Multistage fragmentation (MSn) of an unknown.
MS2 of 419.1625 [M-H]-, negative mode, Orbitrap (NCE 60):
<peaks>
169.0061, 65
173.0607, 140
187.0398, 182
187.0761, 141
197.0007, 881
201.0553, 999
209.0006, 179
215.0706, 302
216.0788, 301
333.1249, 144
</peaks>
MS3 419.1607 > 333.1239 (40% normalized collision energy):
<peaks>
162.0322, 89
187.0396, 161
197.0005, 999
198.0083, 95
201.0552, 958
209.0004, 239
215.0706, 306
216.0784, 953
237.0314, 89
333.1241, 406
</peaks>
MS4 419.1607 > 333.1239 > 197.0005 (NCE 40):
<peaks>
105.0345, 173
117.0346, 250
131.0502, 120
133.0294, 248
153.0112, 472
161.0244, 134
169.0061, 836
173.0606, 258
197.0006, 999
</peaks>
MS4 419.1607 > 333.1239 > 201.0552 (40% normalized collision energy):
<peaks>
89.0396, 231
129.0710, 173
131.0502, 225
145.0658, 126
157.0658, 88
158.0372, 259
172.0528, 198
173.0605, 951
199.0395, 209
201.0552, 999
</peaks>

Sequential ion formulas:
C23H28ClO5- -(C4H6O2)-> C19H22ClO3- -(C10H16)-> C9H6ClO3-
C23H28ClO5- -(C4H6O2)-> C19H22ClO3- -(C7H13Cl)-> C12H9O3-
formula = C23H29ClO5
smiles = CC(=CCc1c(O)c(Cl)c(C)c(C=O)c1O)CCC=C(C)C1CC(=O)C(C)(C)O1
name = Ascofuranone
reported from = Septoria viciae, Ascochyta viciae and 1 more
